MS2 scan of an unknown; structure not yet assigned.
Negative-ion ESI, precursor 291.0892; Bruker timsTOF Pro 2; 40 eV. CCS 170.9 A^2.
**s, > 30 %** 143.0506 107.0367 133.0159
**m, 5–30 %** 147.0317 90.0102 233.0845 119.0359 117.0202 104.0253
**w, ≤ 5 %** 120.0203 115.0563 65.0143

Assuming [M-H]-, what neutral mass results? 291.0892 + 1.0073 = 292.0965 Da.
formula_candidates=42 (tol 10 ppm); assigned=C16H12N4O2; error=+1.5 ppm; rdbe=13
How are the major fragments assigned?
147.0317 C6H3N4O-, loss of C10H8O
143.0506 C10H7O-, loss of C6H4N4O
133.0159 C5HN4O-, loss of C11H10O
119.0359 C5H3N4-, loss of C11H8O2
117.0202 C5HN4-, loss of C11H10O2
107.0367 C4H3N4-, loss of C12H8O2
90.0102 C4N3-, loss of C12H11NO2
Substructure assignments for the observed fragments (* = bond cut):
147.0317 *CC(=O)Nc1[nH]ncc1C#N
143.0506 *Oc1ccc2ccccc2c1
133.0159 *C(=O)Nc1[nH]ncc1C#N
107.0367 *Nc1[nH]ncc1C#N
Structure: N#Cc1cn[nH]c1NC(=O)COc1ccc2ccccc2c1 (C16H12N4O2).
